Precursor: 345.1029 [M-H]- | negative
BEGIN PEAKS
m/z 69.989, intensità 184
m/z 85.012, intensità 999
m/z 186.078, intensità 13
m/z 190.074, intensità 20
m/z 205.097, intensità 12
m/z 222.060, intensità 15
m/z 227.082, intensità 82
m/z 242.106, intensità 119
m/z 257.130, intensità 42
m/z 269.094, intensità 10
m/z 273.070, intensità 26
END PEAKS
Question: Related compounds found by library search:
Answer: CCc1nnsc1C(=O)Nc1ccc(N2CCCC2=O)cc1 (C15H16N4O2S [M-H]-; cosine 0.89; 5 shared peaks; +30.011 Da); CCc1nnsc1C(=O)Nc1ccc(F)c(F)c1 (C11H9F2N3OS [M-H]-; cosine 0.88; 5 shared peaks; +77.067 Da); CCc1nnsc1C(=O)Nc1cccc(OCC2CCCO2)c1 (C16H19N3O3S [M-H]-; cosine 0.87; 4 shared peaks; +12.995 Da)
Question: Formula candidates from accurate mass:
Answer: C16H18N4O3S (+0.6 ppm), C16H15F5N2O (-0.8 ppm), C12H22F3N2O2PS (+2.9 ppm), C13H16F2N4O5 (+3.8 ppm), C16H15FN4O4 (+7.1 ppm); 88 CHNOPSFCl formulas within 10 ppm
Question: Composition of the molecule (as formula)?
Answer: C16H18N4O3S
Question: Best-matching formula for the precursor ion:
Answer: C16H17N4O3S-
Question: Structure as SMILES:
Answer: CCc1nnsc1C(=O)Nc1ccc(N2CCCC2=O)c(OC)c1
Question: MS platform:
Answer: Bruker timsTOF Pro 2
Question: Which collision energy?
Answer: 40 eV
Question: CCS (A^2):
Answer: 188.9
